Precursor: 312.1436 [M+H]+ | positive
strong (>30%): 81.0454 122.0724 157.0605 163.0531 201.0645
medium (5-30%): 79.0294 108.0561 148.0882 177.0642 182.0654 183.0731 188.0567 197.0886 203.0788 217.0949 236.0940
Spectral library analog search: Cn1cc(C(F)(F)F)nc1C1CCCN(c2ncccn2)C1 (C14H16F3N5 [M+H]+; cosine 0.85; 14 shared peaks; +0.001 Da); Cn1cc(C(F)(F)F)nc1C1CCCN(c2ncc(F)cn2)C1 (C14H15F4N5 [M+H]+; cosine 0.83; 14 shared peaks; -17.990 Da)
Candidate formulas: C14H16F3N5 (+1.7 ppm), C15H21NO6 (-1.8 ppm), C11H18ClN9 (-3.4 ppm), C13H20F3NO4 (+6.0 ppm); 26 CHNOPSFCl formulas within 10 ppm
Deduce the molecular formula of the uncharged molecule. C14H16F3N5
What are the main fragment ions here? 201.0645 C9H8F3N2+; 197.0886 C10H11F2N2+; 183.0731 C9H9F2N2+; 177.0642 C7H8F3N2+; 148.0882 C8H10N3+; 122.0724 C6H8N3+; 81.0454 C4H5N2+; 79.0294 C4H3N2+
Functional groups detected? piperidine, imidazole, trifluoromethyl
Proposed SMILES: Cn1cc(C(F)(F)F)nc1C1CCCN(c2cnccn2)C1
Instrument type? Bruker timsTOF Pro 2
CE: 60 eV
CCS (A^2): 161.2
